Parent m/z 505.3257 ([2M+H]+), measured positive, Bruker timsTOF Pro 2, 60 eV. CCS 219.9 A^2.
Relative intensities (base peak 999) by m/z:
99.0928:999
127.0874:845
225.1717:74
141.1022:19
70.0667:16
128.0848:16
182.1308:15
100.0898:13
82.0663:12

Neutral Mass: 252.1586
Formula: C12H20N4O2
Fragments: 225.1717 C11H21N4O+; 127.0874 C6H11N2O+; 99.0928 C5H11N2+
Groups: lactam, tertiary amine, piperazine
Smiles: CC1C(=O)NCCN1Cc1nnc(C(C)(C)C)o1
Name: 4-[(5-tert-butyl-1,3,4-oxadiazol-2-yl)methyl]-3-methylpiperazin-2-one
